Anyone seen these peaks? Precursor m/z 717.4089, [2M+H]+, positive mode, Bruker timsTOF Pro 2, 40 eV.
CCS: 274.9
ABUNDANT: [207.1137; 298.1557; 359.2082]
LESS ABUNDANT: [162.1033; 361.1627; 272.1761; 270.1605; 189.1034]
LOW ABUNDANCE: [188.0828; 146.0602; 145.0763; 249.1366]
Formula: C19H26N4O3
Smiles: Cc1c(NCc2noc(C3CCCCC3)n2)cccc1C(=O)NCCO
